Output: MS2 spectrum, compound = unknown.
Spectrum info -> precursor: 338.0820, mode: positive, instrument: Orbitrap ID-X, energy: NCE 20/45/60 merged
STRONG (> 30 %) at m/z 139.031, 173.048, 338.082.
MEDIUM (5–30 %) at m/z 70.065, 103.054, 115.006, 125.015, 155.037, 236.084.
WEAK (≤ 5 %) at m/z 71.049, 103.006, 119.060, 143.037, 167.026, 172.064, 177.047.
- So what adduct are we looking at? [M+H]+
- What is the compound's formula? C16H17Cl2N3O
- In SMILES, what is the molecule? O=C(CCc1cccc(Cl)c1)N1CC(Cn2cc(Cl)cn2)C1
